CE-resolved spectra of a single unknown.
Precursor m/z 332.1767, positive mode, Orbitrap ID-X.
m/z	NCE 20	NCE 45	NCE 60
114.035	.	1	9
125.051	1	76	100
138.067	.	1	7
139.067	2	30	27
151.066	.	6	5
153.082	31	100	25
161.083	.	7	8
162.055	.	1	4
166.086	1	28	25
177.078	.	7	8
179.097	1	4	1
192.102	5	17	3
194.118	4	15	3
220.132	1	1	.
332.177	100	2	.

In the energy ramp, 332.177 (C18H23FN3O2+) starts as the base peak and 125.051 (C6H6FN2+) ends as it.
ADDUCT: [M+H]+
FORMULA: C18H22FN3O2
SMILES: c1(N2CCCN(c3cc(OC)cc(OC)c3)CC2)cccc(F)n1
